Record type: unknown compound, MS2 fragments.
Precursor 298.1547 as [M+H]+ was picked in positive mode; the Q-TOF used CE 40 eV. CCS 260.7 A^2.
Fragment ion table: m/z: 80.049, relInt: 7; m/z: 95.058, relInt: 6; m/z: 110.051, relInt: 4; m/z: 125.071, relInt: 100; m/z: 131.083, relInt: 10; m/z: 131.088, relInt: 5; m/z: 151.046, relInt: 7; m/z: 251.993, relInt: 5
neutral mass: 297.1477
precursor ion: C17H20N3O2+
fragments: 125.071 C6H9N2O+; 80.049 C5H6N+
formula: C17H19N3O2
rdbe: 10
groups: urea; benzene ring; pyridine
smiles: Cn1cccc(NC(=O)NC2(C)Cc3ccccc3C2)c1=O
